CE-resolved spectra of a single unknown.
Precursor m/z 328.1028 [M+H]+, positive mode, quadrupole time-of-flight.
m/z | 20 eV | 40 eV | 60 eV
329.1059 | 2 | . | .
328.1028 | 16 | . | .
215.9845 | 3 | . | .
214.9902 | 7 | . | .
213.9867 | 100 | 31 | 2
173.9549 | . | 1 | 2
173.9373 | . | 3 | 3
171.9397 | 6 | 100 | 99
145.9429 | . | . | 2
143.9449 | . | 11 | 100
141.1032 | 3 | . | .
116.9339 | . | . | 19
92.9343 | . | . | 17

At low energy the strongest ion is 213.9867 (C8H9BrNO+), but at high energy 143.9449 (C4H3BrN+) outgrows it.
Fragments	213.9867 C8H9BrNO+; 171.9397 C5H3BrNO+; 143.9449 C4H3BrN+
Formula	C14H22BrN3O
Smiles	CC1CN(C(=O)c2cc(Br)cn2C(C)C)CC(C)N1
